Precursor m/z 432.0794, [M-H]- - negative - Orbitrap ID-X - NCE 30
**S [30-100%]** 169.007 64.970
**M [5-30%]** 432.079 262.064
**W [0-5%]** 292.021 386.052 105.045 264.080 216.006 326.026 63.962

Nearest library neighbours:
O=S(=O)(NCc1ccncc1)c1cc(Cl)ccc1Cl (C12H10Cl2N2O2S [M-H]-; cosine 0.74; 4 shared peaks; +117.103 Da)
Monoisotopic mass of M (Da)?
433.0878
Formula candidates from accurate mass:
C10H20F4N3O9P (-1.5 ppm), C16H27ClF2NO2PS2 (-2.5 ppm), C18H19N5O4S2 (-2.7 ppm), C13H24Cl2F3NO7 (-3.5 ppm); 143 CHNOPSFCl formulas within 5 ppm
Provide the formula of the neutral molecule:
C18H19N5O4S2
Putative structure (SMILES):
o1c(C(=O)N2CCCC2)nnc1-c1cc(S(=O)(=O)NCc2cccnc2)c(C)s1
So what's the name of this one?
2-METHYL-N-[(PYRIDIN-3-YL)METHYL]-5-[5-(PYRROLIDINE-1-CARBONYL)-1,3,4-OXADIAZOL-2-YL]THIOPHENE-3-SULFONAMIDE
